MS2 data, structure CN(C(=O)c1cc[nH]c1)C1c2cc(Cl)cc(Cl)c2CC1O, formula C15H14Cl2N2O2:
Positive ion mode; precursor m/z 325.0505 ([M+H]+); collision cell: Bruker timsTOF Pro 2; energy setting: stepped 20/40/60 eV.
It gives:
mz_values = [68.050, 94.029, 107.061, 125.071, 131.049, 166.019, 200.987, 214.019, 325.052];
intensity_values = [65, 100, 11, 97, 76, 66, 27, 22, 77];
CCS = 173.0
